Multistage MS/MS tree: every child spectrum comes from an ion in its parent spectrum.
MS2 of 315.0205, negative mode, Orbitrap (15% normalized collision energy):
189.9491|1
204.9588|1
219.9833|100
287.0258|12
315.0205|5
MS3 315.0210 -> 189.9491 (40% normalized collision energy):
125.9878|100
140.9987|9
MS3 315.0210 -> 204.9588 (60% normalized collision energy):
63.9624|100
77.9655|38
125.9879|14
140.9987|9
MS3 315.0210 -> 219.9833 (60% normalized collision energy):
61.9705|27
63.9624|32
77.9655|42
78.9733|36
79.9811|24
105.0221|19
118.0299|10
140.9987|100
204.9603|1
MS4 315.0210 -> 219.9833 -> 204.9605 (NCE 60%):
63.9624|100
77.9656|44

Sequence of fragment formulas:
C12H12ClN2O4S- -(C6H9N2O)-> C6H3ClO3S-
C12H12ClN2O4S- -(C5H5NO)-> C7H7ClNO3S- -(CH3)-> C6H4ClNO3S-
How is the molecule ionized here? [M-H]-. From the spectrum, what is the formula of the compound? C12H13ClN2O4S. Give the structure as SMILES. Clc1cc(S(=O)(=O)NCCc2cnoc2)ccc1OC.
